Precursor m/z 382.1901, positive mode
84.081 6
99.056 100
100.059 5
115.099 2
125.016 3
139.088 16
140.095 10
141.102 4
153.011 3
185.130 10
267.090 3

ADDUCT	[M+H]+
NEUTRAL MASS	381.1819
CANDIDATE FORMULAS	C19H28ClN3O3 (+2.4 ppm), C18H28N3O4P (+2.8 ppm), C14H28FN5O4S (-4.7 ppm), C20H23N5O3 (+7.2 ppm); 63 CHNOPSFCl formulas within 10 ppm
FORMULA	C19H28ClN3O3
FRAGMENTS	267.090 C13H16ClN2O2+; 185.130 C9H17N2O2+; 140.095 C7H12N2O+; 139.088 C7H11N2O+; 99.056 C4H7N2O+; 84.081 C5H10N+
SMILES	CC1(C)CN(CCNC(=O)N2CCC(Oc3ccccc3Cl)C2)CCO1
INSTRUMENT	Bruker timsTOF Pro 2
COLLISION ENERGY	60 eV
CCS	186.5
